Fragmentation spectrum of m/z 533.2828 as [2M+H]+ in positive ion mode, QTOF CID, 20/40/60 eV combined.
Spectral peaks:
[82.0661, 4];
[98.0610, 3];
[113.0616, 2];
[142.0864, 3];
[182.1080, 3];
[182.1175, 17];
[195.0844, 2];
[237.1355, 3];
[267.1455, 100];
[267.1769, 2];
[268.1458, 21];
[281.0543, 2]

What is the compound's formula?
C12H18N4O3
Can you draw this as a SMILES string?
O1CC(C)(C(=O)N2CCC(O)(Cn3ccnn3)C2)C1
